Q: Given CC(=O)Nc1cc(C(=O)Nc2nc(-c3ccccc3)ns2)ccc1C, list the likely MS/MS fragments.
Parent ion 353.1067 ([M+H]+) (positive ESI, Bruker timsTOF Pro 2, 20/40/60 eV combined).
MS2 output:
MZ: 77.0386; RelativeIntensity: 11
MZ: 79.0543; RelativeIntensity: 13
MZ: 106.0654; RelativeIntensity: 14
MZ: 107.0494; RelativeIntensity: 8
MZ: 120.0810; RelativeIntensity: 3
MZ: 134.0605; RelativeIntensity: 2
MZ: 148.0762; RelativeIntensity: 26
MZ: 176.0713; RelativeIntensity: 100
MZ: 250.0651; RelativeIntensity: 3
MZ: 353.1067; RelativeIntensity: 30
Collision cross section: 188.0
